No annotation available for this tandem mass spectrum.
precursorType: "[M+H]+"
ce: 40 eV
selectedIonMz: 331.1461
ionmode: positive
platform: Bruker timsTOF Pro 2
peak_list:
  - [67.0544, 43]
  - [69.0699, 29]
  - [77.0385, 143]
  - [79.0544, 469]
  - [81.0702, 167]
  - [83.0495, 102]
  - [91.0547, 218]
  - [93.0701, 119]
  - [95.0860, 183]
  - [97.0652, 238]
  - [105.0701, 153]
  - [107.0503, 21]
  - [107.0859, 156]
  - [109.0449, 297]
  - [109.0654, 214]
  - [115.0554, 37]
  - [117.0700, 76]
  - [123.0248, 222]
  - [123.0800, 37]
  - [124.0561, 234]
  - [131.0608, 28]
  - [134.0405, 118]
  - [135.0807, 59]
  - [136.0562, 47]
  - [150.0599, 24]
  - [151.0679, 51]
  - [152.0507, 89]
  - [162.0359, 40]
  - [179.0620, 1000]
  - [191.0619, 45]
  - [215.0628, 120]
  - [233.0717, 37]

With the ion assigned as [M+H]+, the free molecule has mass 331.1461 - 1.0073 = 330.1388.
61 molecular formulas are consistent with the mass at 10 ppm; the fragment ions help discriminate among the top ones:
C11H19FN8OS +0.5 ppm, 99%
C18H19FN2O3 +2.6 ppm, 99%
C12H20FN6O2P +5.7 ppm, 98%
Rather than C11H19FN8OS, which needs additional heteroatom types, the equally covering C18H19FN2O3 is selected (+2.6 ppm, RDBE 10).
Fragment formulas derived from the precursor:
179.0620 C9H8FN2O+, loss of C9H12O2
109.0449 C7H6F+, loss of C11H14N2O3; fluorobenzyl
97.0652 C6H9O+, loss of C12H11FN2O2
95.0860 C7H11+, loss of C11H9FN2O3
91.0547 C7H7+, loss of C11H13FN2O3
81.0702 C6H9+, loss of C12H11FN2O3
79.0544 C6H7+, loss of C12H13FN2O3
Which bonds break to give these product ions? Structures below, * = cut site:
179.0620 *Nc1cc(-c2ccccc2F)on1
97.0652 *C(*)C1CCOCC1
79.0544 *c1ccccc1*
Result: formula C18H19FN2O3, SMILES O=C(Nc1cc(-c2ccccc2F)on1)C1CC1C1CCOCC1
